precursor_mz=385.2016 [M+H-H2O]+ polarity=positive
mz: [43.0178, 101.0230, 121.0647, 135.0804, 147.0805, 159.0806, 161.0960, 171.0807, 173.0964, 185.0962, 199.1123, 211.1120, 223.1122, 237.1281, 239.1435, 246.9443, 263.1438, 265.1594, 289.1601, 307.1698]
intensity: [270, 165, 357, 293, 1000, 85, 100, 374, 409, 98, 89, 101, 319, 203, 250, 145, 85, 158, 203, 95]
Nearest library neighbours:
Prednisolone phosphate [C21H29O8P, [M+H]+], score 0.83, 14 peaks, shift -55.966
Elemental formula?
C23H30O6
Which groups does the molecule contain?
ester; ketone; alcohol; steroid-type tetracycle
Putative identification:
prednisolone acetate
Structure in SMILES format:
CC(=O)OCC(=O)C1(O)CCC2C3CCC4=CC(=O)C=CC4(C)C3C(O)CC21C
From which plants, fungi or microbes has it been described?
Rehmannia glutinosa
Which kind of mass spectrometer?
Orbitrap ID-X
Collision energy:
NCE 30%
